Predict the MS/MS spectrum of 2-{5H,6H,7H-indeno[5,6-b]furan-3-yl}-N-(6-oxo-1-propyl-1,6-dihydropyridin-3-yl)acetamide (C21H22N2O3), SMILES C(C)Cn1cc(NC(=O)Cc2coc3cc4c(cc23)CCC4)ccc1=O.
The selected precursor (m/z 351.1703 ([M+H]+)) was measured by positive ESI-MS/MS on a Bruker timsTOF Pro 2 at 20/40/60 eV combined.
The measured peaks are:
peakList = {91.029: (4, "C5H3N2+"), 119.025: (37, "C6H3N2O+"), 137.035: (100, "C6H5N2O2+"), 145.102: (2, "C11H13+"), 171.081: (6, "C12H11O+"), 179.082: (64, "C9H11N2O2+"), 351.171: (74, "C21H23N2O3+")}
